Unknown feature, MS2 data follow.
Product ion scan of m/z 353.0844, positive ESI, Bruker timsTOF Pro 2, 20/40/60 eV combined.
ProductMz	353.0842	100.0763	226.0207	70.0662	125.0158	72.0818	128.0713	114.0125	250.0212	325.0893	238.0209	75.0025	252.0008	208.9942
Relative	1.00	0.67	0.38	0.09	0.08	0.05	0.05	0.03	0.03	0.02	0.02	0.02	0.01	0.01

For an [M+H]+ ion, the uncharged species has mass 353.0844 - 1.0073 = 352.0771 Da.
Formula: C15H17ClN4O2S, +3.0 ppm, RDBE 9 (one of 132 candidates at 10 ppm).
Formulas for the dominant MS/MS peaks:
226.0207 C9H9ClN3S+, loss of C6H9NO2
128.0713 C6H10NO2+, loss of C9H8ClN3S
125.0158 C7H6Cl+, loss of C8H12N4O2S; chlorobenzyl
114.0125 C3H4N3S+, loss of C12H14ClNO2
100.0763 C5H10NO+, loss of C10H8ClN3OS; methylene-morpholinium
72.0818 C4H10N+, loss of C11H8ClN3O2S
70.0662 C4H8N+, loss of C11H10ClN3O2S
It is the C15H17ClN4O2S compound drawn as CN1CCOC(C(=O)Nc2nnc(Cc3ccc(Cl)cc3)s2)C1.
